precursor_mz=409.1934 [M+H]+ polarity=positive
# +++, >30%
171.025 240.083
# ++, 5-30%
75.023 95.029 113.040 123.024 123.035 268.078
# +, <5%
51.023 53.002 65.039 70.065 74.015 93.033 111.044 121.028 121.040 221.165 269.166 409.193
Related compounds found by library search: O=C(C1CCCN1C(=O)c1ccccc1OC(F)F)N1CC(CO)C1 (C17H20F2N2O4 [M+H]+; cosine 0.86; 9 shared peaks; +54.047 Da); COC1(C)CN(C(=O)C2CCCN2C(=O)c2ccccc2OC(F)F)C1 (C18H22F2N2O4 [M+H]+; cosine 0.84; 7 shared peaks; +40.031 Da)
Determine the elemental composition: C21H26F2N2O4
Which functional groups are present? amide; benzene ring; pyrrolidine
Putative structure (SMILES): C1CC(C2CN(C(=O)C3CCCN3C(=O)c3ccccc3OC(F)F)C2)CCO1
Which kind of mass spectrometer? Orbitrap ID-X, MSn scans merged into one pseudo-MS2
Energy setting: merged NCE 20/30/40/60
